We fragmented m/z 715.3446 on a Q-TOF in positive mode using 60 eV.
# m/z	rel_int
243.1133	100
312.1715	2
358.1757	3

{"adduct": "[2M+H]+", "formula": "C19H23N3O4", "fragments": "358.1757 C19H24N3O4+, 243.1133 C14H15N2O2+", "smiles": "CC(C)(C)Cc1nc(-c2cccc(C(=O)N3CCCC3C(=O)O)c2)no1", "name": "(2R)-1-{3-[5-(2,2-dimethylpropyl)-1,2,4-oxadiazol-3-yl]benzoyl}pyrrolidine-2-carboxylic acid"}
